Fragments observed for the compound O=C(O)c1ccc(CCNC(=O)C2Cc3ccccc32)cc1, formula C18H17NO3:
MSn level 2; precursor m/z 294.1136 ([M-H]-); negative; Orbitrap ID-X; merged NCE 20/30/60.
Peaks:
41.9981:23% (CNO-); 91.0549:2% (C7H7-)
103.0548:5% (C8H7-); 118.0658:2% (C8H8N-)
131.0372:2% (C8H5NO-); 135.0446:6% (C8H7O2-)
144.0450:5% (C9H6NO-); 146.0606:37% (C9H8NO-)
147.0446:3% (C9H7O2-); 221.0965:5% (C16H13O-)
250.1231:9% (C17H16NO-); 294.1130:100% (C18H16NO3-)
